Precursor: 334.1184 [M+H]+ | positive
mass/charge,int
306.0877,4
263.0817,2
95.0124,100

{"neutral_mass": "333.1113", "formula": "C19H15N3O3", "fragments": "306.0877 C17H12N3O3+", "smiles": "CCOc1nc(-c2ccccc2)ccc1-c1noc(-c2ccco2)n1", "instrument": "Orbitrap ID-X", "collision_energy": "NCE 30%"}
